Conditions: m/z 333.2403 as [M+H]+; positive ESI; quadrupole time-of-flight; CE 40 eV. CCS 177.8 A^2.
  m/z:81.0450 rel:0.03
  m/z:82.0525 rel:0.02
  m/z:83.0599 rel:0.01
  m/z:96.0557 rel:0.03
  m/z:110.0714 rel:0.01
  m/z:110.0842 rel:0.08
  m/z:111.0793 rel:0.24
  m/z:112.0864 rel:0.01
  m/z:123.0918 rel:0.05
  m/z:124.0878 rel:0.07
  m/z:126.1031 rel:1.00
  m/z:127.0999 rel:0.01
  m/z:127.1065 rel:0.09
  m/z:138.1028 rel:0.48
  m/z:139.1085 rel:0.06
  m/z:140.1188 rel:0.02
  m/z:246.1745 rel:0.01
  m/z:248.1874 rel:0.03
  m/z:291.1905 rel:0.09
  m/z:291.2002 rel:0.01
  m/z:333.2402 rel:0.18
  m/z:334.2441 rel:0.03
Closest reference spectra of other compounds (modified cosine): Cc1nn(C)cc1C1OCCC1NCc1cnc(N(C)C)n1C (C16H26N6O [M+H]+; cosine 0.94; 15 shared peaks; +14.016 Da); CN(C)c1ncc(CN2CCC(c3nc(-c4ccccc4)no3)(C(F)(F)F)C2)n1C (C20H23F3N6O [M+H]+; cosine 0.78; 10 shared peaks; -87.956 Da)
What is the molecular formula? C17H28N6O
What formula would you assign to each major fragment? 291.1905 C14H23N6O+; 138.1028 C7H12N3+; 126.1031 C6H12N3+; 124.0878 C6H10N3+; 123.0918 C7H11N2+; 110.0842 C6H10N2+
Moieties: secondary amine; imidazole; pyrazole
Structure, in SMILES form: CC(C)n1cc(C2OCCC2NCc2cnc(N(C)C)n2C)cn1
What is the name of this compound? N,N,1-trimethyl-5-({[(2R,3S)-2-[1-(propan-2-yl)-1H-pyrazol-4-yl]oxolan-3-yl]amino}methyl)-1H-imidazol-2-amine
